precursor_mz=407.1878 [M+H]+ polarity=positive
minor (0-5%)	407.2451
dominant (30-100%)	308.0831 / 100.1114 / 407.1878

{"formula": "C23H23FN4O2", "fragments": "308.0831 C17H11FN3O2+, 100.1114 C6H14N+", "rdbe": "14", "smiles": "O=C(Nc1c(C(=O)N2CCCCCC2)cnn1-c1ccccc1)c1cccc(F)c1", "instrument": "Orbitrap ID-X", "collision_energy": "NCE 15"}
